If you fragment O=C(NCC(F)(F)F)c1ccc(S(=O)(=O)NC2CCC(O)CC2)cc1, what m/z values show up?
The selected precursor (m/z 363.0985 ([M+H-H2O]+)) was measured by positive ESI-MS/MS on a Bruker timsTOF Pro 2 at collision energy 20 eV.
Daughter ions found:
79.054 (11), 81.070 (100), 202.049 (3), 266.009 (15), 283.036 (89), 285.031 (6), 295.037 (3), 363.100 (95)
CCS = 182.4
